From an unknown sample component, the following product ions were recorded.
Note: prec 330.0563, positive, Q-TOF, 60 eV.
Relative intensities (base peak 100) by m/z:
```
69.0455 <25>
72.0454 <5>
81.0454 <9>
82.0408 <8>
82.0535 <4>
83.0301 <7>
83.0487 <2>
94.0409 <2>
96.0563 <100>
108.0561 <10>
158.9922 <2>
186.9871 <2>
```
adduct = [M+H]+
formula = C12H12FN3O5S
smiles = O=C(O)c1ccc(S(=O)(=O)Nc2cnn(CCO)c2)c(F)c1
